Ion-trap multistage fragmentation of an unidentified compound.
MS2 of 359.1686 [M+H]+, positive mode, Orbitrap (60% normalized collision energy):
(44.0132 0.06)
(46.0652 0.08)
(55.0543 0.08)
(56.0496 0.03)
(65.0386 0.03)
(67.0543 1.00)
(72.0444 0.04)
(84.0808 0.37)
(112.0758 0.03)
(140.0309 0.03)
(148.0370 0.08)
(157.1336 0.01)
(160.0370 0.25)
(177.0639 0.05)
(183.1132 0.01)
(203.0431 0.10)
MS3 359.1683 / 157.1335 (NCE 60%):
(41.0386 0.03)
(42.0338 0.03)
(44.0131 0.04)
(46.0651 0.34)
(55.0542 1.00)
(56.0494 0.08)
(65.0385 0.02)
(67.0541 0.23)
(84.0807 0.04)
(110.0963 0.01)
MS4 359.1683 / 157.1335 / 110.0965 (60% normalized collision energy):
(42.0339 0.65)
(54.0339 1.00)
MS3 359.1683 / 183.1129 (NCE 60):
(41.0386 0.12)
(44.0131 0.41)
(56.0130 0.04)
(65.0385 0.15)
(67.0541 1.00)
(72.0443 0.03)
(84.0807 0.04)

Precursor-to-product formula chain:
C16H22F3N4O2+, minus C8H5F3N2O gives C8H17N2O+, minus CH5NO gives C7H12N+
C16H22F3N4O2+, minus C7H7F3N2 gives C9H15N2O2+
1. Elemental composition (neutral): C16H21F3N4O2
2. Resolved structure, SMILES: CCNC(=O)C1(CNC(=O)NCc2cnccc2C(F)(F)F)CCC1
